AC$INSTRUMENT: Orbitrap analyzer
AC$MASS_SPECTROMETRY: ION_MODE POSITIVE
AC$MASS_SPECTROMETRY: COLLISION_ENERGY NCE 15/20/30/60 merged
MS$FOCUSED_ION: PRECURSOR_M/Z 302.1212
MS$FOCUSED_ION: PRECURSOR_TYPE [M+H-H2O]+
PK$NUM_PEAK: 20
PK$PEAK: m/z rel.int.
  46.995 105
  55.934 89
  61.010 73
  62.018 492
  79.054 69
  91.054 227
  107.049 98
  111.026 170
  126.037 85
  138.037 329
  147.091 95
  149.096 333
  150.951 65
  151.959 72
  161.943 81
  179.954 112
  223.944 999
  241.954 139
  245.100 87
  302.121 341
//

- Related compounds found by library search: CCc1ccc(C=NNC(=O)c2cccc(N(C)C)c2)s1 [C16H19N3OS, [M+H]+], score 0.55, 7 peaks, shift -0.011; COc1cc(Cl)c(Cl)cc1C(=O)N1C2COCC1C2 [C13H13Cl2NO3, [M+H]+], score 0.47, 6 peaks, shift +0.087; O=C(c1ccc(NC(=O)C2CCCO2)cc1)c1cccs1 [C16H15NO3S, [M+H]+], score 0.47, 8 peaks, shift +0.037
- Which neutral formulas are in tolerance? C17H21NO3S (+0.9 ppm), C15H23F2NS2 (+1.5 ppm), C12H22ClN5OS (+3.5 ppm), C11H22N5O2PS (+4.1 ppm), C8H22ClN5O6 (-4.3 ppm); 20 CHNOPSFCl formulas within 5 ppm
- Suggest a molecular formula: C17H21NO3S
- Give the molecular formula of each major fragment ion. 149.096 C10H13O+; 138.037 C7H8NS+; 91.054 C7H7+
- Putative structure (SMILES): CC(C)c1ccc(OCC(=O)NCC(O)c2cccs2)cc1
